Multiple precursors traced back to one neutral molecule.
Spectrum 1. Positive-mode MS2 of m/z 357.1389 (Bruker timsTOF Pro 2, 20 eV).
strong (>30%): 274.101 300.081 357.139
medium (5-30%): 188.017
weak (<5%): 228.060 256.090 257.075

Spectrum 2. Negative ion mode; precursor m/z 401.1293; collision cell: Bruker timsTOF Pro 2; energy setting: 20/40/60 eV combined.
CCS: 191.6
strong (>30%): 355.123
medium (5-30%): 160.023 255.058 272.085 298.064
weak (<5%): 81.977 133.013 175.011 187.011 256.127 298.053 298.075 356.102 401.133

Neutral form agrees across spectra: 356.1316 from 357.1389 as [M+H]+; 356.1311 from 401.1293 as [M+HCOO]-.
formula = C18H20N4O2S
fragments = from the [M+HCOO]- precursor, 355.123 C18H19N4O2S-, 272.085 C14H14N3OS-, 160.023 C9H6NS-
smiles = O=C(NC1CC1)NC1CCN(C(=O)c2ncsc2-c2ccccc2)C1
